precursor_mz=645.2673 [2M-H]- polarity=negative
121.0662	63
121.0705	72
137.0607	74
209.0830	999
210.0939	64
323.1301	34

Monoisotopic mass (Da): 323.1369
Which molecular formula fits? C16H21NO6
Determine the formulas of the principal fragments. 137.0607 C8H9O2-, 121.0662 C8H9O-
Putative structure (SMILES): COc1cccc(COC(C)C(=O)N2CCOCC2C(=O)O)c1
Can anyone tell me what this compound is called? 4-{2-[(3-methoxyphenyl)methoxy]propanoyl}morpholine-3-carboxylic acid
Instrument: Bruker timsTOF Pro 2
Collision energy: 60 eV
CCS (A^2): 242.2
